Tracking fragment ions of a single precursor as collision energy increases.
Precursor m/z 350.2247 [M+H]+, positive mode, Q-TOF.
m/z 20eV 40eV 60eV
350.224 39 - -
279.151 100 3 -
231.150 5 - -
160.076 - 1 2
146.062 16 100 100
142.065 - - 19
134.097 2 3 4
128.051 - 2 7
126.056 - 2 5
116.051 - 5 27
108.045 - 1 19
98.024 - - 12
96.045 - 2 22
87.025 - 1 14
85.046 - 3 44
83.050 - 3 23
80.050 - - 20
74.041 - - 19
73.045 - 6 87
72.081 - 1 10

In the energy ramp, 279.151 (C15H20FN2O2+) starts as the base peak and 146.062 (C6H9FNO2+) ends as it.
1. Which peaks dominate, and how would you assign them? 279.151 C15H20FN2O2+; 146.062 C6H9FNO2+; 142.065 C10H8N+; 116.051 C5H7FNO+; 108.045 C6H6NO+; 98.024 C4H4NO2+; 87.025 C4H4FO+; 85.046 C5H6F+
2. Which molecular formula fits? C19H28FN3O2
3. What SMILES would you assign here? Cc1ccc(C(CNC(=O)N2CCC(F)(CO)C2)N2CCCC2)cc1
